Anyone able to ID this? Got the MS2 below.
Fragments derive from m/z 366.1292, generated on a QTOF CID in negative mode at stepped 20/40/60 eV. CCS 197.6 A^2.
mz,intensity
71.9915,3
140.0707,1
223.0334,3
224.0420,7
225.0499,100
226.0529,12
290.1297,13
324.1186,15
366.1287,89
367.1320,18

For [M-H]- the neutral molecule weighs 366.1292 + 1.0073 = 367.1365.
10 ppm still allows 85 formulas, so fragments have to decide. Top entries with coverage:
C13H26F4NO2PS +1.8 ppm, 90%
C11H23FN7O2PS +2.5 ppm, 90%
C20H21N3O2S +2.8 ppm, 90%
C10H19F2N9O2S +3.9 ppm, 90%
Tied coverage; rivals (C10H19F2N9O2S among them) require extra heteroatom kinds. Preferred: C20H21N3O2S, +2.8 ppm, RDBE 12.
Which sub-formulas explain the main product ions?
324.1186 C18H18N3OS-, loss of ketene (C2H2O)
225.0499 C13H9N2S-, loss of C7H11NO2
224.0420 C13H8N2S-, loss of C7H12NO2
Cleavage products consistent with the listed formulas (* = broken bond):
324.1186 *NC(C(=O)Nc1nc(-c2ccc3ccccc3c2)cs1)C(C)C
225.0499 *Nc1nc(-c2ccc3ccccc3c2)cs1
224.0420 *Nc1nc(-c2ccc3ccccc3c2)cs1
Solution: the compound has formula C20H21N3O2S and SMILES CC(=O)NC(C(=O)Nc1nc(-c2ccc3ccccc3c2)cs1)C(C)C.
